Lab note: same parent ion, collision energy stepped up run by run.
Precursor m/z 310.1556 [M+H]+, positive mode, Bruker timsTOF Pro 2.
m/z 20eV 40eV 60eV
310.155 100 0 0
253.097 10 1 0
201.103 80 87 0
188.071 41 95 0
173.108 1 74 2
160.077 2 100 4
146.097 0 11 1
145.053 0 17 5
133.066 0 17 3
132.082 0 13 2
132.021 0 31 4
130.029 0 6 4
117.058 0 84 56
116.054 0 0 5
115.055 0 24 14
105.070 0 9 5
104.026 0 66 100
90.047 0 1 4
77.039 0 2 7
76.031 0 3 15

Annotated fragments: 253.097 C15H13N2O2+, 201.103 C12H13N2O+, 188.071 C11H10NO2+, 173.108 C11H13N2+, 160.077 C10H10NO+, 146.097 C10H12N+, 145.053 C9H7NO+, 132.082 C9H10N+. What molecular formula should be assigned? C18H19N3O2. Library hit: N4-cyclopropyl-N1-methyl-N1-(5-methylpyridin-2-yl)benzene-1,4-dicarboxamide. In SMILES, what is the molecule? Cc1ccc(N(C)C(=O)c2ccc(C(=O)NC3CC3)cc2)nc1.
